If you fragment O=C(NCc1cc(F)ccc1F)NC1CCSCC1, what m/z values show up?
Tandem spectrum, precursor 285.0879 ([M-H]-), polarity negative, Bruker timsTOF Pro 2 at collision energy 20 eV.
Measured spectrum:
abundant (30-100%): 116.0532 [C5H10NS-] 168.0268 [C8H4F2NO-] 239.1005 [C12H13F2N2O-] 285.0869 [C13H15F2N2OS-]. less abundant (5-30%): 113.0199 148.0183. low abundance (0-5%): 142.0315 171.0607.
